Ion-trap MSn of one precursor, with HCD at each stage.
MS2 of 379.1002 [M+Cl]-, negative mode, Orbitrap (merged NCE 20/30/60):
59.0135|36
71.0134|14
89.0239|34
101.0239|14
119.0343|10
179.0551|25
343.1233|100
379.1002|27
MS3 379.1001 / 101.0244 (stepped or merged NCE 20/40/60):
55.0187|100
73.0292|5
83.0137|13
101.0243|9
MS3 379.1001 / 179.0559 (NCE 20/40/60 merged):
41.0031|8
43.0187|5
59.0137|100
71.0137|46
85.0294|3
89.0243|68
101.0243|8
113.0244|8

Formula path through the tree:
C12H24ClO11-, minus C8H19ClO8 gives C4H5O3-
C12H24ClO11-, minus C6H13ClO5 gives C6H11O6-
Identify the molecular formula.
C12H24O11
Structural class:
Lipids and lipid-like molecules > Fatty Acyls > Fatty acyl glycosides
Classify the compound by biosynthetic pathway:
Carbohydrates / Saccharides / Disaccharides
What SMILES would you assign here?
OCC(O)C(O)C(OC1OC(CO)C(O)C(O)C1O)C(O)CO
